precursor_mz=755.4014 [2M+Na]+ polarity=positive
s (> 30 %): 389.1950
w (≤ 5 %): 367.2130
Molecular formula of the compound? C21H26N4O2. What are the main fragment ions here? 389.1950 C21H26N4NaO2+. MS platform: Bruker timsTOF Pro 2. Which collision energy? 20/40/60 eV combined. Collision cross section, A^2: 260.7.
